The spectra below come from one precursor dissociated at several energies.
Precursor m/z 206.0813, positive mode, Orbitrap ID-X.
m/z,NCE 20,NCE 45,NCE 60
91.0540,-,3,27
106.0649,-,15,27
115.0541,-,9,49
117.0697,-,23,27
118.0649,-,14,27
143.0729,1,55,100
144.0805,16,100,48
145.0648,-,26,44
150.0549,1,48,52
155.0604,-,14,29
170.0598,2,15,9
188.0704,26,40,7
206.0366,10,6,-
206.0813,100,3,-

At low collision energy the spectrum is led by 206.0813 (C11H12NO3+); at high energy, 143.0729 (C10H9N+) takes over.
Adduct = [M+H]+
Formula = C11H11NO3
Smiles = O=C1CCCc2cc(C(=O)O)ccc2N1
